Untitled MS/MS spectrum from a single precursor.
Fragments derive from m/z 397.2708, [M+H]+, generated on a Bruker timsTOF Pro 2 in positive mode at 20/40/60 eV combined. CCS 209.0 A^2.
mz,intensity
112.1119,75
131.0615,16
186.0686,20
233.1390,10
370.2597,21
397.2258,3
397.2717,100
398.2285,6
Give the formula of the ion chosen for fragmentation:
C22H33N6O+
Determine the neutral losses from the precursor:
CHN (hydrogen cyanide) to 370.2597
Give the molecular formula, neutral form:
C22H32N6O
Best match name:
1-{4-methyl-4-[(4-methylpiperazin-1-yl)methyl]piperidin-1-yl}-2-[4-(4H-1,2,4-triazol-4-yl)phenyl]ethan-1-one
Report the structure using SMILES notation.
c1cc(CC(=O)N2CCC(C)(CN3CCN(C)CC3)CC2)ccc1-n1cnnc1
